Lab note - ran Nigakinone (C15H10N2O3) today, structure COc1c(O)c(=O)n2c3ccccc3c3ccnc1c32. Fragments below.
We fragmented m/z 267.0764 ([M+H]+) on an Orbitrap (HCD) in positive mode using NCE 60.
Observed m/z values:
tall:
168.0683
medium:
183.0554, 252.0531 [C14H8N2O3+]
